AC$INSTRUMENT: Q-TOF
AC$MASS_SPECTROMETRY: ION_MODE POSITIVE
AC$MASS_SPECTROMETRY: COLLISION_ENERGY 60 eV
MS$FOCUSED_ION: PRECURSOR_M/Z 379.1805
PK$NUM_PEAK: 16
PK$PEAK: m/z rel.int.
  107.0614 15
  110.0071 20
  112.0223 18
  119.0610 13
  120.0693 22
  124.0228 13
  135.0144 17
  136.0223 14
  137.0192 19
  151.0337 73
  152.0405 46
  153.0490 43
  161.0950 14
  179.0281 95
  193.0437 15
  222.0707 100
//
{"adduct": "[M+H]+", "neutral_mass": "378.1726", "formula": "C18H26N4O3S", "rdbe": "8", "name": "N-[1-(4-ethoxypiperidin-1-yl)-1-oxopropan-2-yl]-1,3-dimethyl-1H-thieno[2,3-c]pyrazole-5-carboxamide", "smiles": "CCOC1CCN(C(=O)C(C)NC(=O)c2cc3c(C)nn(C)c3s2)CC1"}
